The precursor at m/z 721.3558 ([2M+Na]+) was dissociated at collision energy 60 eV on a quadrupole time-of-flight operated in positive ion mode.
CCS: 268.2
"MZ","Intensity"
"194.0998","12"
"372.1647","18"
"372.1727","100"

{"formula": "C18H27N3O2S", "fragments": "194.0998 C11H16NS+", "rdbe": "7", "smiles": "CC(=O)N1CCN(C(=O)C(C)N2CCC(c3ccsc3)CC2)CC1", "name": "1-(4-acetylpiperazin-1-yl)-2-[4-(thiophen-3-yl)piperidin-1-yl]propan-1-one"}
